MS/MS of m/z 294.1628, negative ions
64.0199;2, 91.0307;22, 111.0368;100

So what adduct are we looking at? [M-H]-
Which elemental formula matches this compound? C15H22FN3O2
Write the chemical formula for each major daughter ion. 111.0368 C5H4FN2-; 91.0307 C5H3N2-
Give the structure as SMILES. CC(C)(C)C1OCCC1CNC(=O)Nc1ccncc1F
Which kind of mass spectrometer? Bruker timsTOF Pro 2
Which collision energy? 60 eV
Collision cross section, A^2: 174.4
